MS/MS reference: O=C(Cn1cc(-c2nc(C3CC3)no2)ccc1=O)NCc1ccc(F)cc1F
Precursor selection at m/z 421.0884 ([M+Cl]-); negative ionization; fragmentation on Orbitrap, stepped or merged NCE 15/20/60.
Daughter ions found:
strong (>30%): 41.998 [CNO-] 157.012 385.111 [C19H15F2N4O3-]
medium (5-30%): 155.016 156.019 161.071 188.058 189.066 191.048 202.061 [C10H8N3O2-] 216.077 421.087
